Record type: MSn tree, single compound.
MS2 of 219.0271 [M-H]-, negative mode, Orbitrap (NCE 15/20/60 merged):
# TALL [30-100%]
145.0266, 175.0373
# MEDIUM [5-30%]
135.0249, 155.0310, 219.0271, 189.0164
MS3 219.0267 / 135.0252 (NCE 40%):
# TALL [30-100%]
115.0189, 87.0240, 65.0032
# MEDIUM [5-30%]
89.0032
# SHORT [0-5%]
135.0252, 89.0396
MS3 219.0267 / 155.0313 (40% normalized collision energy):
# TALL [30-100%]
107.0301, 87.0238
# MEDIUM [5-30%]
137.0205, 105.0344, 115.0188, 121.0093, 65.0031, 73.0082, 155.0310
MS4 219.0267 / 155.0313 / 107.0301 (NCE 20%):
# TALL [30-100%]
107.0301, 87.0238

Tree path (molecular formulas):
C9H6F3O3-, minus CH2F2O2 gives C8H4FO-
C9H6F3O3-, minus CHFO2 gives C8H5F2O-, minus CHFO gives C7H4F-
FORMULA: C9H7F3O3
SMILES: FC(F)(F)c1ccc(C(=O)O)c(OC)c1
NAME: 2-methoxy-4-(trifluoromethyl)benzoic acid
